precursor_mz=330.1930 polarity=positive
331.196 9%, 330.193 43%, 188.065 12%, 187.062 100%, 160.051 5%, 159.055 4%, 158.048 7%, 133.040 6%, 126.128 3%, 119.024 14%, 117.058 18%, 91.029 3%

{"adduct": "[M+H]+", "formula": "C17H23N5O2", "fragments": "187.062 C9H7N4O+, 133.040 C7H5N2O+, 119.024 C6H3N2O+", "rdbe": "9", "smiles": "CC1(C)CN(C(=O)Nc2ccc(-n3cccn3)nc2)CC(C)(C)O1", "name": "2,2,6,6-tetramethyl-N-[6-(1H-pyrazol-1-yl)pyridin-3-yl]morpholine-4-carboxamide", "instrument": "Bruker timsTOF Pro 2", "collision_energy": "stepped 20/40/60 eV", "ccs": "186.4"}
